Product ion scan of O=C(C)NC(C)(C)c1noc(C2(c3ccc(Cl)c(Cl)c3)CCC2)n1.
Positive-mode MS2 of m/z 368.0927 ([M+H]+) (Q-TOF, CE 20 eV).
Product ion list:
> 30 % at m/z 309.056 [C15H15Cl2N2O+]	368.094 [C17H20Cl2N3O2+]	326.083 [C15H18Cl2N3O+]	199.008 [C10H9Cl2+].
5–30 % at m/z 100.076 [C5H10NO+].
≤ 5 % at m/z 242.015	281.024 [C13H11Cl2N2O+].
